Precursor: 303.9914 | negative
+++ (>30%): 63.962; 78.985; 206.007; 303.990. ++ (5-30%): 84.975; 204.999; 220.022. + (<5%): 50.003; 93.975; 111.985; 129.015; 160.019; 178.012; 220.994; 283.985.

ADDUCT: [M-H]-
FORMULA: C11H9F2NO3S2
FRAGMENTS: 283.985 C11H7FNO3S2-
NEUTRAL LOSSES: FH (hydrogen fluoride) to 283.985
SMILES: CS(=O)(=O)Nc1sccc1Oc1ccc(F)cc1F
INSTRUMENT: Orbitrap ID-X
COLLISION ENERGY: merged NCE 15/20/60
